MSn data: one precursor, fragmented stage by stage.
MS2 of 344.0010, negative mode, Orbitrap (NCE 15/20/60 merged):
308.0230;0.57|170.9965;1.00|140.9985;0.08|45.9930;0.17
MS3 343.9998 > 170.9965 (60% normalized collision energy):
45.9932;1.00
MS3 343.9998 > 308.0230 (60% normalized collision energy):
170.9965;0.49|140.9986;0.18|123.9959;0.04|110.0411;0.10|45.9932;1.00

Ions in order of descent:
C13H9Cl2FN3O3- -(C7H5ClFNO)-> C6H4ClN2O2-
C13H9Cl2FN3O3- -(ClH)-> C13H8ClFN3O3-
{"adduct": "[M+Cl]-", "formula": "C13H9ClFN3O3", "smiles": "O=C(Nc1ccc(F)cc1)Nc1ccc(Cl)c([N+](=O)[O-])c1", "name": "DTHIB"}
